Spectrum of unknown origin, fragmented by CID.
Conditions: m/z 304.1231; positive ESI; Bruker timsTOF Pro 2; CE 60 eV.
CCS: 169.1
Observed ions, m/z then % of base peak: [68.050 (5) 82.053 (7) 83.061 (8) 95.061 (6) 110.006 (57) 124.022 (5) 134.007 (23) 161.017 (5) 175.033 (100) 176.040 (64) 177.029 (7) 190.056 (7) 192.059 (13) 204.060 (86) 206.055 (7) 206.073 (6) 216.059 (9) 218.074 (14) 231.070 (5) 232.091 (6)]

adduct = [M+H]+
formula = C14H17N5OS
smiles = Cc1cc(N2CCNC(C(N)=O)C2)nc(-c2cccs2)n1
name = 4-[6-methyl-2-(thiophen-2-yl)pyrimidin-4-yl]piperazine-2-carboxamide
